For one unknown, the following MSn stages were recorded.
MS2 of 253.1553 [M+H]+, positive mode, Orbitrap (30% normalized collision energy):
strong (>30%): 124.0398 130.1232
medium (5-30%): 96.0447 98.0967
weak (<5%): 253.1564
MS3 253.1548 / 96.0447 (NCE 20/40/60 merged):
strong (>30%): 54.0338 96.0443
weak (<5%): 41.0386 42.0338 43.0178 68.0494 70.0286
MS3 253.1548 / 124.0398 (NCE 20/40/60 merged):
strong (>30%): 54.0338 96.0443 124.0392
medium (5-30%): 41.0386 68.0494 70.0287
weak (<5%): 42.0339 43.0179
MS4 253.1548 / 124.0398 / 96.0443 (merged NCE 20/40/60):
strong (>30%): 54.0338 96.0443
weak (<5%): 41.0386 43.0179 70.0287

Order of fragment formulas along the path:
C13H21N2O3+, minus C8H15NO2 gives C5H6NO+
C13H21N2O3+, minus C7H15NO gives C6H6NO2+, minus CO gives C5H6NO+
{"formula": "C13H20N2O3", "smiles": "COCC1CCN(C(=O)CCc2ccon2)CC1"}
